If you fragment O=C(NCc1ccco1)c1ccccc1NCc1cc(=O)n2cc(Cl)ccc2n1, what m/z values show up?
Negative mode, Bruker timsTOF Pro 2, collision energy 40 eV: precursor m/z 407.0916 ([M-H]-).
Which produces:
Medium, 5-30%: 117.0443 [C7H5N2-], 127.0065, 161.0384, 241.0567, 307.0381 [C16H8ClN4O-], 310.0349
Tall, 30-100%: 145.0403 [C8H5N2O-], 241.0618
Ion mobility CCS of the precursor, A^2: 198.9
